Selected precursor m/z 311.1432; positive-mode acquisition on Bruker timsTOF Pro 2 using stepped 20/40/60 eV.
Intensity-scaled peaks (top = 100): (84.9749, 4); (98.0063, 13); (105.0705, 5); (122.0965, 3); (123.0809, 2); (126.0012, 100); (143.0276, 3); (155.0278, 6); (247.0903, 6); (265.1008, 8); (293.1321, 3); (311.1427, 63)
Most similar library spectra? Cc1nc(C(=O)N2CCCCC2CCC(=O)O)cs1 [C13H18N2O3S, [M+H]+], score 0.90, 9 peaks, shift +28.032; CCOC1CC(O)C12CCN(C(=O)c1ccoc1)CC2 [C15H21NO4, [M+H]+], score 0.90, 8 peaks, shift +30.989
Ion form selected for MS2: [M+H]+
Which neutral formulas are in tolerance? C15H20ClFN4 (-0.4 ppm), C23H18O (+0.5 ppm), C15H22N2O3S (+2.6 ppm), C13H27O4PS (-2.7 ppm), C18H18F4 (+4.7 ppm); 36 CHNOPSFCl formulas within 10 ppm
Which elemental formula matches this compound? C15H22N2O3S
Structure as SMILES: CCOC1CC(O)C12CCN(C(=O)c1csc(C)n1)CC2
